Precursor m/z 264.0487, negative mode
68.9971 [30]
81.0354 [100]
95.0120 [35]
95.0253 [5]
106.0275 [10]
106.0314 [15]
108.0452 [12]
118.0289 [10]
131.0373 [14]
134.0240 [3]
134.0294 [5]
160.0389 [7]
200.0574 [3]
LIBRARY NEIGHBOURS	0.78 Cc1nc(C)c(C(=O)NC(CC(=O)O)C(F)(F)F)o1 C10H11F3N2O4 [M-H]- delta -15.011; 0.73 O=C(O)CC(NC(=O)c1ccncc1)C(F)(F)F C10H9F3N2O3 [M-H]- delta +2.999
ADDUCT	[M-H]-
CANDIDATE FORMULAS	C16H11NOS (-0.6 ppm), C10H10F3NO4 (-0.8 ppm), C10H16ClNO3S (+7.7 ppm); 28 CHNOPSFCl formulas within 10 ppm
FORMULA	C10H10F3NO4
SMILES	C(F)(F)(F)C(CC(=O)O)NC(=O)c1occc1C
INSTRUMENT	Bruker timsTOF Pro 2
COLLISION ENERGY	60 eV
CCS	152.6
